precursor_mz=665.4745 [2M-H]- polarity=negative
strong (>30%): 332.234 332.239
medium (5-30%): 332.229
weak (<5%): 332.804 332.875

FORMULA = C19H31N3O2
RDBE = 6
INSTRUMENT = Bruker timsTOF Pro 2
COLLISION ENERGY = 20 eV
CCS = 274.4
